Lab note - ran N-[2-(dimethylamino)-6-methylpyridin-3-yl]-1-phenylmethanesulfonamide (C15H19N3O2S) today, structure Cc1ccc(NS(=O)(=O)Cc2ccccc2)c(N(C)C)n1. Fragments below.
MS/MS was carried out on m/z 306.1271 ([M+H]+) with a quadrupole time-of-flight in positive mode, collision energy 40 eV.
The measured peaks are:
Intense, >30% | 122.084 [C7H10N2+]
Moderate, 5-30% | 91.054 [C7H7+]; 136.088 [C7H10N3+]
Faint, <5% | 108.068 [C6H8N2+]; 151.111
Ion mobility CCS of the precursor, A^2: 166.7
